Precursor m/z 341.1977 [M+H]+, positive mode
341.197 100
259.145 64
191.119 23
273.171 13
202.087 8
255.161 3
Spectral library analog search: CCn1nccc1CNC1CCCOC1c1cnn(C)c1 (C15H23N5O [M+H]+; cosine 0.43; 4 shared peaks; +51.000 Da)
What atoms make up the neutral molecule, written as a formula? C19H24N4O2
Write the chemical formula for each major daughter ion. 273.171 C15H21N4O+, 259.145 C15H19N2O2+, 255.161 C15H19N4+, 202.087 C12H12NO2+, 191.119 C11H15N2O+
Substructures: amide; benzene ring; imidazole
Annotation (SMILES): Cc1nccn1CCCNC(=O)c1ccccc1N(C)C(=O)C1CC1
Instrument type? Bruker timsTOF Pro 2
Which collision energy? 20 eV
CCS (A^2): 172.3
